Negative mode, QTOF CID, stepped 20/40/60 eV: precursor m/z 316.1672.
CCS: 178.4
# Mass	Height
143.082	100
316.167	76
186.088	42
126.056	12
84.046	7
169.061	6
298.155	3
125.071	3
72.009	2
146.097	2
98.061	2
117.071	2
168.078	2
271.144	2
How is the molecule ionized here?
[M-H]-
What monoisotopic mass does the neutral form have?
317.1739
So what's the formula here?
C17H23N3O3
Annotation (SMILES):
NC(=O)C1CCC(CNC(=O)N2CCc3ccccc3CC2)O1
So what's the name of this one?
N-[(5-carbamoyloxolan-2-yl)methyl]-2,3,4,5-tetrahydro-1H-3-benzazepine-3-carboxamide
